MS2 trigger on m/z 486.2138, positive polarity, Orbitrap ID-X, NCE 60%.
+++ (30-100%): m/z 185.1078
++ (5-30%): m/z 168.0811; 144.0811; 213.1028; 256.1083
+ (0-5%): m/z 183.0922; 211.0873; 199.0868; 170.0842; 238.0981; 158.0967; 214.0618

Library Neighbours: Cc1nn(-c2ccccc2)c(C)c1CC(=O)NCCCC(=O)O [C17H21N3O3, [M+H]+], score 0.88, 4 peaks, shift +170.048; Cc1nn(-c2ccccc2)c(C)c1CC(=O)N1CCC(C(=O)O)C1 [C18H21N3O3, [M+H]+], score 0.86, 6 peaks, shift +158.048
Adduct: [M+H-H2O]+
Candidate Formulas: C27H29N5O5 (+0.4 ppm), C20H34F5N5S2 (-1.0 ppm), C23H36F2N3O3PS (-2.4 ppm), C20H32ClF2N9S (+2.6 ppm), C25H26FN9O2 (-4.5 ppm); 123 CHNOPSFCl formulas within 5 ppm
Formula: C27H29N5O5
Np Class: Alkaloids / Anthranilic acid alkaloids / Quinazoline alkaloids
Smiles: CC(C)C1(O)NC(=O)C(CC2(O)c3ccccc3N3C(=O)C(C)(C)NC32)n2c1nc1ccccc1c2=O
Name: Scequinadoline I
Reported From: Pseudallescheria boydii
